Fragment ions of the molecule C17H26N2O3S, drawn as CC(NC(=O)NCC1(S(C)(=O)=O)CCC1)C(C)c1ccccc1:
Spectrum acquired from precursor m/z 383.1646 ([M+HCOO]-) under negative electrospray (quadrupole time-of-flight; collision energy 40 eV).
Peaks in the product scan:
intense (30-100%): 78.9866. moderate (5-30%): 133.0320, 63.9631.
CCS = 192.2
